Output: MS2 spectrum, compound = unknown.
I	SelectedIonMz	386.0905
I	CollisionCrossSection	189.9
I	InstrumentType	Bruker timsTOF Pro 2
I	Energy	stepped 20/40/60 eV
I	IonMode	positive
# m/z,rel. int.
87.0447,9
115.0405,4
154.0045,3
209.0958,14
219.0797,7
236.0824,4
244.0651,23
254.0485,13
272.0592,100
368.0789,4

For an [M+H]+ ion, the uncharged species has mass 386.0905 - 1.0073 = 385.0832 Da.
163 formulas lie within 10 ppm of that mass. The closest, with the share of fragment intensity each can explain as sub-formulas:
C19H16ClN3O4 +0.8 ppm, 100%
C18H16N3O5P +1.2 ppm, 100%
C17H12FN5O5 +2.5 ppm, 100%
Fragment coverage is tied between C19H16ClN3O4 and C18H16N3O5P; the assignment is C19H16ClN3O4 (+0.8 ppm, RDBE 13).
Observed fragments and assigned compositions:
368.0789 C19H15ClN3O3+, loss of water (H2O)
272.0592 C14H11ClN3O+, loss of C5H6O3
254.0485 C14H9ClN3+, loss of C5H8O4
244.0651 C13H11ClN3+, loss of C6H6O4
236.0824 C14H10N3O+, loss of C5H7ClO3
154.0045 C7H5ClNO+, loss of C12H12N2O3
115.0405 C5H7O3+, loss of C14H10ClN3O
87.0447 C4H7O2+, loss of C15H10ClN3O2
Q: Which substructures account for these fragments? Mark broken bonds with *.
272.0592 *Nc1cc(Cl)ccc1-c1nc2ccccc2nc1O
254.0485 *Nc1cc(Cl)ccc1-c1nc2ccccc2nc1*
236.0824 *Nc1cc(*)ccc1-c1nc2ccccc2nc1O
154.0045 *C(=O)Nc1cc(Cl)ccc1*
The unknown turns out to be 4-{[5-chloro-2-(3-hydroxyquinoxalin-2-yl)phenyl]carbamoyl}butanoic acid; its formula is C19H16ClN3O4 and its SMILES is O=C(O)CCCC(=O)Nc1cc(Cl)ccc1-c1nc2ccccc2nc1O.
